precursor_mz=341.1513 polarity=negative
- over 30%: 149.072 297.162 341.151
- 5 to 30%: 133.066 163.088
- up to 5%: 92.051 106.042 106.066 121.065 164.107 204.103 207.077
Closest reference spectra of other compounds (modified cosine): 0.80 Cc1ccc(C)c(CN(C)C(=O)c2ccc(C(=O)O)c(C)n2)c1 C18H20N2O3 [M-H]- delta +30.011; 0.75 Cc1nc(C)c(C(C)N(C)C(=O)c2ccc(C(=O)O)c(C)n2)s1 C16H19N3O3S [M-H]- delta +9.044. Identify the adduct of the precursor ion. [M-H]-. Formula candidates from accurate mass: C19H22N2O4 (+1.8 ppm), C14H22F4N2O3 (+5.6 ppm), C14H28F2N2OS2 (-7.4 ppm), C24H22O2 (-9.9 ppm); 55 CHNOPSFCl formulas within 10 ppm. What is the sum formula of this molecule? C19H22N2O4. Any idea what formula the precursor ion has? C19H21N2O4-. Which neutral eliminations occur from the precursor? CO2 (carbon dioxide) to 297.162. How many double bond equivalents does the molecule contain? 10. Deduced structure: COc1ccccc1CC(C)N(C)C(=O)c1ccc(C(=O)O)c(C)n1. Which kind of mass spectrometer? Bruker timsTOF Pro 2. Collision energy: 20 eV. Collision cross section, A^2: 179.9.
